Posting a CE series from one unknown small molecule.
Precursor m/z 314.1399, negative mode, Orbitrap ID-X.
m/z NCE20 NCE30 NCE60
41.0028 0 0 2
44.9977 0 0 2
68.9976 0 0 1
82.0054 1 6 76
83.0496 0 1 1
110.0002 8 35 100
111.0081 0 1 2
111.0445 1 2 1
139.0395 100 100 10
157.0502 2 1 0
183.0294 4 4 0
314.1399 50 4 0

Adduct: [M-H]-
Fragments: 139.0395 C7H7O3-; 82.0054 C4H2O2-
Formula: C18H21NO4
Smiles: CCCCc1ccc(NC(=O)c2cc(=O)c(OCC)co2)cc1
